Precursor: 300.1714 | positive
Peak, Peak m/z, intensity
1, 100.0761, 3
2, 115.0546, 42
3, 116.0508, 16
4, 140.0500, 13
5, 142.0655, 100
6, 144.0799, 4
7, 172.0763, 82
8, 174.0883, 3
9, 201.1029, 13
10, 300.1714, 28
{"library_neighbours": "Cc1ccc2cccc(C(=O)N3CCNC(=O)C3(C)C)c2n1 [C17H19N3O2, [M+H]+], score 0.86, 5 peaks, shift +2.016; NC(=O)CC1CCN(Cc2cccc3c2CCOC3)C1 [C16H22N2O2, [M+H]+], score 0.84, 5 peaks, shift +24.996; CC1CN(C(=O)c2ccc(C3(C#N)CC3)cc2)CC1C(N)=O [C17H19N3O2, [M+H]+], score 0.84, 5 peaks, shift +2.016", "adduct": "[M+H]+", "neutral_mass": "299.1634", "formula": "C17H21N3O2", "fragments": "201.1029 C12H13N2O+, 172.0763 C11H10NO+, 142.0655 C10H8N+, 140.0500 C10H6N+, 116.0508 C8H6N+", "smiles": "C1CCC(CNCc2cc3ccccc3nc2OC)C(=O)N1", "instrument": "Bruker timsTOF Pro 2", "collision_energy": "20/40/60 eV combined", "ccs": "175.8"}
